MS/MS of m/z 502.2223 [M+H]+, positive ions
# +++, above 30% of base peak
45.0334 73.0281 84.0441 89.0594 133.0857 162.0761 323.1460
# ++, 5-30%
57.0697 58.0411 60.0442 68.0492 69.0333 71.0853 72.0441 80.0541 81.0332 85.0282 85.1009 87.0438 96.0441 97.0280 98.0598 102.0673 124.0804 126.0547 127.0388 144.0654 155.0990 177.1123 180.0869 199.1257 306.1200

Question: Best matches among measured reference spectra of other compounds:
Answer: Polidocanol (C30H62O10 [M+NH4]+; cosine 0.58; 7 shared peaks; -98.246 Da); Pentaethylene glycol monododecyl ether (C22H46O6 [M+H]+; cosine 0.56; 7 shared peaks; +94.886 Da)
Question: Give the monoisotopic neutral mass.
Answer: 501.2170
Question: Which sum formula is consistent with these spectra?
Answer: C18H35N3O13
Question: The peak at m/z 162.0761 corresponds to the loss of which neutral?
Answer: C12H24N2O9
Question: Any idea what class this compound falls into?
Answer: Organic oxygen compounds > Organooxygen compounds > Carbohydrates and carbohydrate conjugates
Question: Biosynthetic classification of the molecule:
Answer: Carbohydrates > Polyols
Question: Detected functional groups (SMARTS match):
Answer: alcohol, primary amine, glycoside
Question: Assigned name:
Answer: D-Glucosaminide
Question: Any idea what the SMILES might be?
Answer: NC1C(OC2C(CO)OC(OC3C(CO)OC(O)C(N)C3O)C(N)C2O)OC(CO)C(O)C1O
Question: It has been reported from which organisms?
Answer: Mycosphaerella pinodes
Question: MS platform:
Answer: Orbitrap ID-X
Question: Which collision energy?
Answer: merged NCE 15/20/60
